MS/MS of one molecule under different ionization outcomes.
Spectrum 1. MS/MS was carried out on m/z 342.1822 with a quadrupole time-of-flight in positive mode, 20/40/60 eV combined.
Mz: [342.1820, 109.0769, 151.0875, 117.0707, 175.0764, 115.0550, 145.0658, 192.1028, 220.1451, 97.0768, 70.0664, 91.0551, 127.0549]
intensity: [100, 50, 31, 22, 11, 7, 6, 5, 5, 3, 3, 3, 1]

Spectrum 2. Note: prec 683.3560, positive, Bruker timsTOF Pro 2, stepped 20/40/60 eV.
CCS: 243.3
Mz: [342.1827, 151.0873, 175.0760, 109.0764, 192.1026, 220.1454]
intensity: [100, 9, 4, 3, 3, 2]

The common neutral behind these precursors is 341.1749 from 342.1822 as [M+H]+, 341.1744 from 683.3560 as [2M+H]+.
formula	C19H23N3O3
fragments	from the [2M+H]+ precursor, 342.1827 C19H24N3O3+, 175.0760 C11H11O2+, 151.0873 C8H11N2O+
smiles	Cc1n[nH]c(C)c1CCC(=O)N1CCCC1c1ccc2c(c1)OCO2
